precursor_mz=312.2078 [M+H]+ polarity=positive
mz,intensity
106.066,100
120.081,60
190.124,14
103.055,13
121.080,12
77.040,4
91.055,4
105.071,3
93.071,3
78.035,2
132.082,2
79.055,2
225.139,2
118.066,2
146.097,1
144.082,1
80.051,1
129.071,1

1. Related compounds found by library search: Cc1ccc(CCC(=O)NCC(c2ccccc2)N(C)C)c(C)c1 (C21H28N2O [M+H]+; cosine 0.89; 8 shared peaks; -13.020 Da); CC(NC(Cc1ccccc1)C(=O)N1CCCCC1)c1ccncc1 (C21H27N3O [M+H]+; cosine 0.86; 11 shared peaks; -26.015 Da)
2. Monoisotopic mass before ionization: 311.1998
3. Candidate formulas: C19H25N3O (+2.4 ppm), C9H26FN9S (-3.4 ppm), C13H27F2N3O3 (-4.9 ppm), C14H25F4N3 (+6.6 ppm); 15 CHNOPSFCl formulas within 10 ppm
4. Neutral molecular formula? C19H25N3O
5. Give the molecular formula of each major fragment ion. 190.124 C12H16NO+, 120.081 C8H10N+, 106.066 C7H8N+, 105.071 C8H9+, 103.055 C8H7+, 91.055 C7H7+, 77.040 C6H5+
6. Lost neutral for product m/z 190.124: C7H10N2
7. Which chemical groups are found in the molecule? secondary amine; tertiary amine; benzene ring; pyridine; morpholine
8. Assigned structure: CC(NCC(c1ccccc1)N1CCOCC1)c1ccncc1
9. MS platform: Bruker timsTOF Pro 2
10. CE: 40 eV
11. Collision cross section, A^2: 173.2
